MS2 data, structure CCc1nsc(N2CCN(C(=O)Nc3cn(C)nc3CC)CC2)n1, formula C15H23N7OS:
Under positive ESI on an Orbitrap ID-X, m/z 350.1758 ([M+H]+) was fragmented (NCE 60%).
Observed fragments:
56.0493 | 51 (C3H6N+)
69.0444 | 27 (C3H5N2+)
70.0648 | 26 (C4H8N+)
117.0478 | 38
124.0503 | 35 (C5H6N3O+)
127.0322 | 31 (C5H7N2S+)
152.0816 | 100 (C7H10N3O+)
156.0587 | 38 (C6H10N3S+)
